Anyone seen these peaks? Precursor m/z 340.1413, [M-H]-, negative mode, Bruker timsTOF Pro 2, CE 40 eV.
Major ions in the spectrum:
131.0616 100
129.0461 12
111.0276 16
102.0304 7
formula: C17H19N5O3
smiles: Cn1cc(OC2COCC2NC(=O)Cn2cc3ccccc3n2)cn1
